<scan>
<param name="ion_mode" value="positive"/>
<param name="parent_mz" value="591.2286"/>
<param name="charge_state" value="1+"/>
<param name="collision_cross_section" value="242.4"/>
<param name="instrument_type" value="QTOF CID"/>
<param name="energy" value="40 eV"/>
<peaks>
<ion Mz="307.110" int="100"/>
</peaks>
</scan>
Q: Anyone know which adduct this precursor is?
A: [2M+Na]+
Q: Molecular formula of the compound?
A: C13H20N2O3S
